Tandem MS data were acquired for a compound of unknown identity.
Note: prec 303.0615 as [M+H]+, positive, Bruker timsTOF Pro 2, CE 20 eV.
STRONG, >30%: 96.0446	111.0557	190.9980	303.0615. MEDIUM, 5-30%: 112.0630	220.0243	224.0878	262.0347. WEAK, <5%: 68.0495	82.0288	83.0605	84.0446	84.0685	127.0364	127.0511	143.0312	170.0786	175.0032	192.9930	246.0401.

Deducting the [M+H]+ adduct from the precursor gives 303.0615 - 1.0073 = 302.0542 Da.
formula_candidates=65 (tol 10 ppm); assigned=C12H12F2N2O3S; error=+1.8 ppm; rdbe=7
Identify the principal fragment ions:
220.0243 C8H8F2NO2S+, loss of C4H5NO
190.9980 C7H5F2O2S+, loss of C5H8N2O
112.0630 C5H8N2O+, loss of C7H5F2O2S
111.0557 C5H7N2O+, loss of C7H6F2O2S
96.0446 C5H6NO+, loss of C7H7F2NO2S
83.0605 C4H7N2+, loss of C8H6F2O3S
Give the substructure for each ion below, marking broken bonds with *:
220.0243 *CNS(=O)(=O)c1cc(F)c(C)cc1F
190.9980 *S(=O)(=O)c1cc(F)c(C)cc1F
112.0630 *NCc1cc(C)no1
111.0557 *NCc1cc(C)no1
We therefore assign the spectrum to Cc1cc(CNS(=O)(=O)c2cc(F)c(C)cc2F)on1, a compound of formula C12H12F2N2O3S.
